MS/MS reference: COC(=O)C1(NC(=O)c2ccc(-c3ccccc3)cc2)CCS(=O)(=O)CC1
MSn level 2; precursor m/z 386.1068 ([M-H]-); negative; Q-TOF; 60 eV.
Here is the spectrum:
153.071	100
218.098	54
192.082	32
90.985	27
78.986	20
250.086	16
244.113	16
209.097	14
108.045	7
191.087	7
262.087	5
167.085	5
63.962	5
179.085	4
262.123	4
